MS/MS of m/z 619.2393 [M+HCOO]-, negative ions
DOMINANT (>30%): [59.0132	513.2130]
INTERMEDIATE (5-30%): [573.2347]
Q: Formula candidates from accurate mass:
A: C30H38O11 (-0.5 ppm), C28H44Cl2F4OS (-2.6 ppm), C19H39F5N6O4S2 (+2.9 ppm), C28H37ClFN6O2P (+4.0 ppm), C32H44ClO3PS (-4.6 ppm); 267 CHNOPSFCl formulas within 5 ppm
Q: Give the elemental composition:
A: C30H38O11
Q: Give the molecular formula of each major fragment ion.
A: 573.2347 C30H37O11-; 513.2130 C28H33O9-; 59.0132 C2H3O2-
Q: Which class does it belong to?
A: Lipids and lipid-like molecules / Prenol lipids
Q: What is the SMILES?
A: CC(=O)OC1CC(O)C23COC(O)C1(C)C2CC(O)C1(C)C2C(=O)CC(c4ccoc4)C2(C)C(OC(C)=O)C(=O)C13
Q: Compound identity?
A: Isochuanliansu
Q: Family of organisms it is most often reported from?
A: Meliaceae
Q: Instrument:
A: Orbitrap ID-X
Q: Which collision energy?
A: NCE 20%
